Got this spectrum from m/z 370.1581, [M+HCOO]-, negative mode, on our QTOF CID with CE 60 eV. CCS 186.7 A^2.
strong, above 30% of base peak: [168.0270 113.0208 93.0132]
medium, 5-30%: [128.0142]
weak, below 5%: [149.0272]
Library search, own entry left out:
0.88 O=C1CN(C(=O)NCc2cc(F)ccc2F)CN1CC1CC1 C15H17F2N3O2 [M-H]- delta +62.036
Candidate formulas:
C16H21F2N3O2 (-0.9 ppm), C11H22ClF2N7 (+1.8 ppm), C11H27N5O2S2 (-2.2 ppm), C18H25ClFNO (-3.0 ppm), C15H29Cl2NO2 (+7.3 ppm); 31 CHNOPSFCl formulas within 10 ppm
What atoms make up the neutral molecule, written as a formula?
C16H21F2N3O2
Major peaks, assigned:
168.0270 C8H4F2NO-, 128.0142 C8H2NO-, 113.0208 C6H3F2-, 93.0132 C6H2F-
Molecular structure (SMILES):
C1CN(C(C)=O)CC1CN(C)C(=O)NCc1cc(F)ccc1F
